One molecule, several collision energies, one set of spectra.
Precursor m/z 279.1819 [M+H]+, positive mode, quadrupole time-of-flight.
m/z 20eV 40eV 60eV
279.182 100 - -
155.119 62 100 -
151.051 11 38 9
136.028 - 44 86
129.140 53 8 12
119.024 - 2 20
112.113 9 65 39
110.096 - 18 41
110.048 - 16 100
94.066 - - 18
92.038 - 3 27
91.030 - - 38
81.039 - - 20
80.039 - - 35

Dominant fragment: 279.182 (C14H23N4O2+) at low energy, 110.048 (C5H6N2O+) at high energy.
fragments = 155.119 C8H15N2O+; 151.051 C7H7N2O2+; 136.028 C6H4N2O2+; 129.140 C7H17N2+; 119.024 C6H3N2O+; 112.113 C7H14N+; 110.096 C7H12N+; 110.048 C5H6N2O+
formula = C14H22N4O2
smiles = C1(CNC(=O)Nc2cccnc2OC)CCCN(C)C1
name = 3-(2-methoxypyridin-3-yl)-1-[(1-methylpiperidin-3-yl)methyl]urea
